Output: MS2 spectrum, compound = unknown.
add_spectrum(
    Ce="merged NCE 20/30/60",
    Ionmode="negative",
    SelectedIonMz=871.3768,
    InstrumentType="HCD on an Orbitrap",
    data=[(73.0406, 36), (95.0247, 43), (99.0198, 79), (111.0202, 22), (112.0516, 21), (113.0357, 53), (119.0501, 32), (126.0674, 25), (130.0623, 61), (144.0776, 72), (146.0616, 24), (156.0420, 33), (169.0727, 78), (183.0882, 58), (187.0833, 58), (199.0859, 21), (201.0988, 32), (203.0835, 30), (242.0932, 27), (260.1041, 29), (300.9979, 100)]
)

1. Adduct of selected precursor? [M-H]-
2. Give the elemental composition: C42H52N10O11
3. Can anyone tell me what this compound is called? Leucokinin VIII
4. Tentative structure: CC(NC(=O)CN)C(=O)NC(CO)C(=O)NC(Cc1ccccc1)C(=O)NC(Cc1ccc(O)cc1)C(=O)NC(CO)C(=O)NC(Cc1c[nH]c2ccccc12)C(=O)NCC(N)=O
